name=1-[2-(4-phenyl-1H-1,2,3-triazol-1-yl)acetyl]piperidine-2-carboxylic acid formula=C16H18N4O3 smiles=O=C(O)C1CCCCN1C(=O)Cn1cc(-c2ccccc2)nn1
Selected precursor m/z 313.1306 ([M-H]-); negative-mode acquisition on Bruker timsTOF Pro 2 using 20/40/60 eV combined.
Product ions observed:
115.0429   29%
128.0506   14%
128.0719   48% [C6H10NO2-]
144.0570   52% [C8H6N3-]
157.0537   28%
241.1348   70%
295.1198   16% [C16H15N4O2-]
313.1305   100% [C16H17N4O3-]
Ion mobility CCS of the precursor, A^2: 178.9
